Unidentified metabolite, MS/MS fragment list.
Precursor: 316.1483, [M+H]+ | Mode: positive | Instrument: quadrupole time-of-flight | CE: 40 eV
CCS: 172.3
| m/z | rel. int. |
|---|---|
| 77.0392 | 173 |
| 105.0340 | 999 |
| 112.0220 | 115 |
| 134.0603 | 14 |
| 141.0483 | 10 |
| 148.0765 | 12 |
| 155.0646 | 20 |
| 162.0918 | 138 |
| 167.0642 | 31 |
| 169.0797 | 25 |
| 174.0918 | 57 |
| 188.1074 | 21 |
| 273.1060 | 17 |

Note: [M+H]+ assumed; M = 316.1483 - 1.0073 = 315.1410 Da.
The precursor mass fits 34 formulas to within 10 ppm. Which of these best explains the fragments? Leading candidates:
C17H21N3OS +1.6 ppm, 100%
C14H22FN3O2S -2.1 ppm, 100%
C14H19F2N3O3 +5.0 ppm, 100%
C10H18FN9S +6.5 ppm, 100%
Explained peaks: C17H21N3OS ties C14H19F2N3O3. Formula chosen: C17H21N3OS (+1.6 ppm, RDBE 9).
Key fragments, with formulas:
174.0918 C11H12NO+, loss of C6H10N2S
162.0918 C10H12NO+, loss of C7H10N2S
112.0220 C5H6NS+, loss of C12H16N2O
105.0340 C7H5O+, loss of C10H17N3S; benzoyl
77.0392 C6H5+, loss of C11H17N3OS; phenyl
Suggested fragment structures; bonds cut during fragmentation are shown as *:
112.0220 *CCc1cscn1
105.0340 *C(=O)c1ccccc1
77.0392 *c1ccccc1
Result: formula C17H21N3OS, SMILES O=C(c1ccccc1)N1CCCN(CCc2cscn2)CC1
